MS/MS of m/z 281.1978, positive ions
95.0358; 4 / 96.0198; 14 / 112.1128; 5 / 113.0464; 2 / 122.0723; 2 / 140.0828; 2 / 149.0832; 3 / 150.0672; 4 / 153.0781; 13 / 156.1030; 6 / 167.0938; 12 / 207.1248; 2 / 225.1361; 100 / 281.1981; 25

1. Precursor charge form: [M+H]+
2. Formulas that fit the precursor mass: C11H25FN4O3 (-1.9 ppm), C14H24N4O2 (+2.1 ppm), C13H29ClN2O2 (-4.4 ppm), C11H28N4O2S (-9.9 ppm); 7 CHNOPSFCl formulas within 10 ppm
3. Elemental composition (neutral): C14H24N4O2
4. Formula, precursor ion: C14H25N4O2+
5. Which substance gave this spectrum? (5S)-4-(1-tert-butyl-1H-1,2,4-triazole-3-carbonyl)-2,2,5-trimethylmorpholine
6. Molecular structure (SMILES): CC1COC(C)(C)CN1C(=O)c1ncn(C(C)(C)C)n1
7. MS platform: Bruker timsTOF Pro 2
8. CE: 20/40/60 eV combined
9. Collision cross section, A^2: 166.2
